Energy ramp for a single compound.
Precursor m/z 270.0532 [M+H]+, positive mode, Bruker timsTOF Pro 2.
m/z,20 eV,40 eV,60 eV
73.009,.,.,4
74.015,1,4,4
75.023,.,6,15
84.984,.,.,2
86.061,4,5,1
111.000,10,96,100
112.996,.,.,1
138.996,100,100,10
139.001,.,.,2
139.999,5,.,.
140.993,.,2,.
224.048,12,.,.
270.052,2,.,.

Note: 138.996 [C7H4ClO+] is the top peak at low CE, replaced by 111.000 [C6H4Cl+] once the energy is high.
Product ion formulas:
224.048 C11H11ClNO2+, 138.996 C7H4ClO+, 111.000 C6H4Cl+, 75.023 C6H3+
Anyone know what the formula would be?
C12H12ClNO4
Predicted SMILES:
c1(Cl)cccc(C(=O)N2CCOCC2C(=O)O)c1
